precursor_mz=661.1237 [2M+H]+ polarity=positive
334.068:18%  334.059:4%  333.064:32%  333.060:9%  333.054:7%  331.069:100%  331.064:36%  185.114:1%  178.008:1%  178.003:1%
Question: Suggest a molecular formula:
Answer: C17H15ClN2OS
Question: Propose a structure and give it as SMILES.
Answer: O=C(c1[nH]c2ccccc2c1Cl)N1CC(Cc2ccsc2)C1
Question: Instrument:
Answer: Bruker timsTOF Pro 2
Question: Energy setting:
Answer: 20 eV
